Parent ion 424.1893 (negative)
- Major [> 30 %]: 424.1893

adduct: [M-H]-
formula: C24H23N7O
instrument: Orbitrap ID-X
collision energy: NCE 20
